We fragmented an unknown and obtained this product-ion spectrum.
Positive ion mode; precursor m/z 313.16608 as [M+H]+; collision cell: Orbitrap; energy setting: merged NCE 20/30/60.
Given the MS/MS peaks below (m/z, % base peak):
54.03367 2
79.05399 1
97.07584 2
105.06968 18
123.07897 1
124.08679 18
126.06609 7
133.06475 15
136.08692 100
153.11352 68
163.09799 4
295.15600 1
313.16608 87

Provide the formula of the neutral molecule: C17H20N4O2
Structure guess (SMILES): O=C(NCCc1nnc2n1CCC2)C1CCOc2ccccc21
